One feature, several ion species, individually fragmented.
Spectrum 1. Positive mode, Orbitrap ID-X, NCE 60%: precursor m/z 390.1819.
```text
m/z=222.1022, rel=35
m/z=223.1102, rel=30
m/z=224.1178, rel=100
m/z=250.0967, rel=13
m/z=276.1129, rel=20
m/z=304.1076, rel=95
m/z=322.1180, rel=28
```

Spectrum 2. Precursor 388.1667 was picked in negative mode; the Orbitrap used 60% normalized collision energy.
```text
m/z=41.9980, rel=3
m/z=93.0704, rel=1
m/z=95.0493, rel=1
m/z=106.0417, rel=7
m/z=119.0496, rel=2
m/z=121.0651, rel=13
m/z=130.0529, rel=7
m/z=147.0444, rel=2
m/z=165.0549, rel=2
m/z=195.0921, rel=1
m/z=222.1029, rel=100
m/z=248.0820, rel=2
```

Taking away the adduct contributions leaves 389.1746 from 390.1819 as [M+H]+; 389.1740 from 388.1667 as [M-H]-.
FORMULA: C23H23N3O3
FRAGMENTS: from the [M+H]+ precursor, 322.1180 C18H16N3O3+; 304.1076 C18H14N3O2+; 224.1178 C14H14N3+; 223.1102 C14H13N3+; 222.1022 C14H12N3+
SMILES: CC1=CCC(C(=O)O)C(C(=O)Nc2ccc(-c3cn4cccc(C)c4n3)cc2)C1
